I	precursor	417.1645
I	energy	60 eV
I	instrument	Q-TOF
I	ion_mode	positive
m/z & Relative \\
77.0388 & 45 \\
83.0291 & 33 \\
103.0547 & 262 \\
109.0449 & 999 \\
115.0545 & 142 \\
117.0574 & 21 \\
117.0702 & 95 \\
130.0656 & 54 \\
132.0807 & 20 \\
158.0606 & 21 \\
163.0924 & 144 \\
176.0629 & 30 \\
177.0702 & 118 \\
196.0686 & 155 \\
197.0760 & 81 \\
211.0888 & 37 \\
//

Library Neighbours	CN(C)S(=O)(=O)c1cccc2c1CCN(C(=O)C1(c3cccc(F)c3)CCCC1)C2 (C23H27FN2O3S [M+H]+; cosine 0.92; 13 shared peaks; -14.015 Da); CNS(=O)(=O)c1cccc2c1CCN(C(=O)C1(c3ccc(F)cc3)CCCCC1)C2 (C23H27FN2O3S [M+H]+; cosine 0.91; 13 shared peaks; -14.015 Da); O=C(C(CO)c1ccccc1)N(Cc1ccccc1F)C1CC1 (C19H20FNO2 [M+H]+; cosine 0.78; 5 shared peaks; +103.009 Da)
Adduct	[M+H]+
Formula	C22H25FN2O3S
Diagnostic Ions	109.0449 = fluorobenzyl; 77.0388 = phenyl
Groups	amide; sulfonamide; benzene ring; aryl fluoride
Smiles	CNS(=O)(=O)c1cccc2c1CCN(C(=O)C1(c3ccccc3F)CCCC1)C2
